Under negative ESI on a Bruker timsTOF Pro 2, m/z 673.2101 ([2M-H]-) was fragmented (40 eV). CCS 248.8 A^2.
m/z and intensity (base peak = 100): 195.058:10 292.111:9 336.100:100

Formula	C17H20ClNO4
Fragments	336.100 C17H19ClNO4-; 292.111 C16H19ClNO2-; 195.058 C11H12ClO-
Smiles	O=C(O)C1CCN(C(=O)C2(c3ccc(Cl)cc3)CCOCC2)C1
